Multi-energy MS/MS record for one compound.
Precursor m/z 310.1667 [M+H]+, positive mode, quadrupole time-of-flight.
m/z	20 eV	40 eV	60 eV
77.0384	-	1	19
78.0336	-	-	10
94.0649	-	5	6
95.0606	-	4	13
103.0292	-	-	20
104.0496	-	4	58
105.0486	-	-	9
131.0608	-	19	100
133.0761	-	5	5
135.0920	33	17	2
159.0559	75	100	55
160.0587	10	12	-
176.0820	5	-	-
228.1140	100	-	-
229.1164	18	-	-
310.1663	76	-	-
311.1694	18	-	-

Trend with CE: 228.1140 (C13H14N3O+) dominant early, 131.0608 (C8H7N2+) dominant late.
fragments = 228.1140 C13H14N3O+, 159.0559 C9H7N2O+, 135.0920 C8H11N2+, 131.0608 C8H7N2+, 104.0496 C7H6N+, 103.0292 C6H3N2+, 95.0606 C5H7N2+, 78.0336 C5H4N+
formula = C17H19N5O
smiles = Cc1cccc2nc(C(=O)N3CCCC3c3cnn(C)c3)cn12
